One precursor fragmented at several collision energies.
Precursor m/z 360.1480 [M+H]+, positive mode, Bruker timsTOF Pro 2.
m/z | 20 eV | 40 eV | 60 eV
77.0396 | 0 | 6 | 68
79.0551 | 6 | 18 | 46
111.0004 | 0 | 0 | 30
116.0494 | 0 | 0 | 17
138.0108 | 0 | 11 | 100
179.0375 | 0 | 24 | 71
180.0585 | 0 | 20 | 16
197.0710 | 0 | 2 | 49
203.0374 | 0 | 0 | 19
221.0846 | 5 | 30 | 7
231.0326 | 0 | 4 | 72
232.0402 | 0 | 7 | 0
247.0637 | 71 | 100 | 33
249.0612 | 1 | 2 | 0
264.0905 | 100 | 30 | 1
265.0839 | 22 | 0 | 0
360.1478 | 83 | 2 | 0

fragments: 265.0839 C15H11N3O2+, 264.0905 C13H15ClN3O+, 247.0637 C13H12ClN2O+, 231.0326 C12H8ClN2O+, 221.0846 C12H14ClN2+, 203.0374 C11H8ClN2+, 197.0710 C12H9N2O+, 179.0375 C9H8ClN2+
formula: C19H22ClN3O2
name: 1-(2-chlorophenyl)-N-[(1S,4R)-4-(hydroxymethyl)cyclopent-2-en-1-yl]-5-(propan-2-yl)-1H-pyrazole-4-carboxamide
smiles: CC(C)c1c(C(=O)NC2C=CC(CO)C2)cnn1-c1ccccc1Cl
